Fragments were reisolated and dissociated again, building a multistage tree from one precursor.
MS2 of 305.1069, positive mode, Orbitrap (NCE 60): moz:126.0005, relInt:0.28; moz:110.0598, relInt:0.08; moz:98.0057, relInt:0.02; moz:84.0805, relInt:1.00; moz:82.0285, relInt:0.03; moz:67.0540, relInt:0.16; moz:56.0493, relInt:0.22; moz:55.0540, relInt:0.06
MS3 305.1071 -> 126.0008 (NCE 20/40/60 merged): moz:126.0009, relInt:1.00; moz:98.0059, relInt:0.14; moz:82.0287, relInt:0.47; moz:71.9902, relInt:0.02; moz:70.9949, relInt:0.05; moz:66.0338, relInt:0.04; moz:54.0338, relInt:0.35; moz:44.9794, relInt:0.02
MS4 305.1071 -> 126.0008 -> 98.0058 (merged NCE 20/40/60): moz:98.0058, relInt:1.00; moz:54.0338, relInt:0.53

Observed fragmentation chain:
C14H17N4O2S+ -(C9H13N3O)-> C5H4NOS+ -(CO)-> C4H4NS+
Adduct: [M+H]+
Formula: C14H16N4O2S
Smiles: O=C(Nc1cccs1)N1CCCC(Oc2cccnn2)C1
